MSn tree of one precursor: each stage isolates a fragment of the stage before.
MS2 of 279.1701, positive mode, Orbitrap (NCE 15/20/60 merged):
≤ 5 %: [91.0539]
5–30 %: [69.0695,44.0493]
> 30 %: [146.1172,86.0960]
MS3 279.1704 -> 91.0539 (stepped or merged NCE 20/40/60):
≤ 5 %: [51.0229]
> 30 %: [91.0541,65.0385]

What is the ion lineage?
C15H23N2O3+ -(C8H16N2O3)-> C7H7+
ADDUCT: [M+H]+
FORMULA: C15H22N2O3
SMILES: CCC(C)C(NC(=O)NCc1ccccc1)C(=O)OC
